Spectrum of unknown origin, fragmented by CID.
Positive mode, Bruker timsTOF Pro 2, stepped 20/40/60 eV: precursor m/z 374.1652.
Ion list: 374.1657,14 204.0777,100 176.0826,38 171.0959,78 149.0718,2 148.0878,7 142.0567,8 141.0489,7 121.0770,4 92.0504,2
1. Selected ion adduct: [M+H]+
2. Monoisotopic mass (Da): 373.1572
3. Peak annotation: 204.0777 C10H10N3O2+; 176.0826 C9H10N3O+; 171.0959 C8H15N2S+; 142.0567 C6H10N2S+; 141.0489 C6H9N2S+
4. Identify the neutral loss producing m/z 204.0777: C8H14N2S
5. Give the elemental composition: C18H23N5O2S
6. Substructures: amide; pyrazole; thiazole; pyrimidine
7. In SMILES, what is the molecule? CCC(C)c1csc(N(C)C(=O)Cc2c(C)nc3cc(=O)[nH]n3c2C)n1
